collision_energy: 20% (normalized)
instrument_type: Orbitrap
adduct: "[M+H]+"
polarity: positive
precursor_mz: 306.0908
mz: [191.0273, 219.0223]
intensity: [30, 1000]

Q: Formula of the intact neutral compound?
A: C14H15N3O3S
Q: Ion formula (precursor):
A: C14H16N3O3S+
Q: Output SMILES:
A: O=C(CSc1ccc(-c2ccco2)nn1)N1CCOCC1
